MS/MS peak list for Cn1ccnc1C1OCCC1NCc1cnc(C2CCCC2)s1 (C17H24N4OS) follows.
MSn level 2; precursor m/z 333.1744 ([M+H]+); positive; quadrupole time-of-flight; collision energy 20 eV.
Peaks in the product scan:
98.006 (4, C4H4NS+), 149.042 (2, C9H9S+), 150.103 (7, C8H12N3+), 151.087 (3, C8H11N2O+), 153.103 (4, C8H13N2O+), 166.069 (100, C9H12NS+), 168.066 (6), 168.114 (17, C8H14N3O+), 180.114 (13, C9H14N3O+), 248.121 (10), 260.122 (8, C14H18N3S+), 315.165 (7, C17H23N4S+), 333.175 (98, C17H25N4OS+)
